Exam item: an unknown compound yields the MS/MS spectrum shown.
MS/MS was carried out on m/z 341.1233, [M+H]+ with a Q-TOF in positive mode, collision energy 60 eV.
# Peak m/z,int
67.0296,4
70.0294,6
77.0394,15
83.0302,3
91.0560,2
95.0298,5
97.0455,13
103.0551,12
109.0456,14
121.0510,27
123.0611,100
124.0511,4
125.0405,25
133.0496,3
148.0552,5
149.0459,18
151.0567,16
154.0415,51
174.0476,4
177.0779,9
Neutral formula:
C15H15F3N4O2
Canonical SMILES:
N1(C(=O)Nc2cnn(C)c2C(F)F)CCOc2cccc(F)c2C1
Identify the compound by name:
N-[5-(difluoromethyl)-1-methyl-1H-pyrazol-4-yl]-6-fluoro-2,3,4,5-tetrahydro-1,4-benzoxazepine-4-carboxamide
